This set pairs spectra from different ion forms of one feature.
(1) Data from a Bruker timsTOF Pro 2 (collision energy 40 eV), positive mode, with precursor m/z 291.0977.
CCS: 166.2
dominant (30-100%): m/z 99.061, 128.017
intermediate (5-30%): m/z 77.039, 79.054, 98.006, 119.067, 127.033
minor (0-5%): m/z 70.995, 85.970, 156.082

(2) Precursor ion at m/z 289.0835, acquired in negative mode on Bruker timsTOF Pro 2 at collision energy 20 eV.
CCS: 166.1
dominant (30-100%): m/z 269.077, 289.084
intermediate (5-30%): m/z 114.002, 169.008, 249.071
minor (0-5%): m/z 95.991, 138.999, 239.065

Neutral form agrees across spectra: 290.0904 from 291.0977 as [M+H]+, 290.0908 from 289.0835 as [M-H]-.
Elemental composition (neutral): C12H16F2N2O2S
Key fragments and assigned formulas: from the [M+H]+ precursor, 128.017 C5H6NOS+, 119.067 C6H9F2+, 99.061 C6H8F+, 98.006 C4H4NS+, 79.054 C6H7+
Q: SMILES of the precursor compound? O=C(NCc1nc(CO)cs1)C1CCC(F)(F)CC1
